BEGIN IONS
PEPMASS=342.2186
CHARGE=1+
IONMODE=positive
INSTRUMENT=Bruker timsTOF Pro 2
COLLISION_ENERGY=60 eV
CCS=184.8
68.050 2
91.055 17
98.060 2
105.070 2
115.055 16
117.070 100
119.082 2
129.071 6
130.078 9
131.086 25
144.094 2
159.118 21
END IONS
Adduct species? [M+H]+
Neutral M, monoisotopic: 341.2103
Elemental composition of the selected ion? C20H28N3O2+
Assigned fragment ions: 159.118 C12H15+, 131.086 C10H11+, 117.070 C9H9+
Fragment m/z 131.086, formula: C10H11+
Determine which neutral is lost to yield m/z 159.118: C8H13N3O2
Do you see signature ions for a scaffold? 91.055 = benzyl/tropylium
What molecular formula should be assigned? C20H27N3O2
What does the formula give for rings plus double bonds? 9
Functional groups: urea; benzene ring
Write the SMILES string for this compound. Cc1noc(C)c1CN(C)C(=O)NC(C)c1ccc2c(c1)CCCC2
